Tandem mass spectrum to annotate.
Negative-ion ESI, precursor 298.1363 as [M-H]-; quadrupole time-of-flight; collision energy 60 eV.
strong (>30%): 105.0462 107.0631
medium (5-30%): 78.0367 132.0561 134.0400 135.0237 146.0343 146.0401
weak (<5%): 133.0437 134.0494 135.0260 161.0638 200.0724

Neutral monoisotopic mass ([M-H]-): 298.1363 + 1.0073 = 299.1436 Da
Of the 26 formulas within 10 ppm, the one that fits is C17H18FN3O (+0.6 ppm, RDBE 10).
Sub-formulas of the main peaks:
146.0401 C9H5FN-, loss of C8H12N2O
146.0343 C7H4N3O-, loss of C10H13F
134.0494 C7H6N2O-, loss of C10H11FN
134.0400 C8H5FN-, loss of C9H12N2O
133.0437 C9H6F-, loss of C8H11N3O
132.0561 C7H6N3-, loss of C10H11FO
105.0462 C6H5N2-, loss of C11H12FNO
The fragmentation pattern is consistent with O=C(NC1(Cc2ccc(F)cc2)CC1)c1n[nH]c2c1CCC2, formula C17H18FN3O.
